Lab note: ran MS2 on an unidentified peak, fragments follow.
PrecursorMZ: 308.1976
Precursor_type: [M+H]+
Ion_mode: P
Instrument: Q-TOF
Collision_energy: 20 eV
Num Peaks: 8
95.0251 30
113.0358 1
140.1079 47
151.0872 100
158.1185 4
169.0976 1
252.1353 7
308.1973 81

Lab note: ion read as [M+H]+, so M = 308.1976 - 1.0073 = 307.1903 Da.
14 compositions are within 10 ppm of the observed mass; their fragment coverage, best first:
C16H25N3O3 +2.4 ppm, 100%
C9H22FN9O2 +7.4 ppm, 47%
C13H26FN3O4 -1.3 ppm, 43%
C10H26N7O2P +5.7 ppm, 32%
Top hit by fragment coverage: C16H25N3O3 [+2.4 ppm, RDBE 6]
Interpreting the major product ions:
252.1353 C12H18N3O3+, loss of butene (C4H8)
158.1185 C8H16NO2+, loss of C8H10N2O
151.0872 C8H11N2O+, loss of C8H15NO2
140.1079 C8H14NO+, loss of C8H12N2O2
95.0251 C4H3N2O+, loss of C12H23NO2
Assign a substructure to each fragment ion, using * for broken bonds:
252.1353 *n1cc(C(=O)N2CCCCC2CCC(=O)O)cn1
158.1185 *N1CCCCC1CCC(=O)O
151.0872 *C(=O)c1cnn(C(C)(C)C)c1
95.0251 *C(=O)c1cnn(*)c1
The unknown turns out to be 3-[1-(1-tert-butyl-1H-pyrazole-4-carbonyl)piperidin-2-yl]propanoic acid; its formula is C16H25N3O3 and its SMILES is CC(C)(C)n1cc(C(=O)N2CCCCC2CCC(=O)O)cn1.
